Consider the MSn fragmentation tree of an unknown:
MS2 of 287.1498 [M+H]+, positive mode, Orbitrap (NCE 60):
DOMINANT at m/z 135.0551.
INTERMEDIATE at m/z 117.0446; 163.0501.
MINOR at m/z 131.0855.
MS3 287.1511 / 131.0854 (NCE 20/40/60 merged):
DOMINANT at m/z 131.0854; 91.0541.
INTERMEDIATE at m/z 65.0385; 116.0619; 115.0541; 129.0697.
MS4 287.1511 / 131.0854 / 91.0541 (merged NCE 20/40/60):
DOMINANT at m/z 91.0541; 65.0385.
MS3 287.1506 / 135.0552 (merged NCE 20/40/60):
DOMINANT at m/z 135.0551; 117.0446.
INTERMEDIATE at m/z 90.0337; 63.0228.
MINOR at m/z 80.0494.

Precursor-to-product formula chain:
C15H19N4O2+, minus C8H12N2O gives C7H7N2O+
Q: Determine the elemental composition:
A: C15H18N4O2
Q: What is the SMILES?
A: CN1CCOC2CN(C(=O)c3ccc4cc[nH]c4n3)CC21
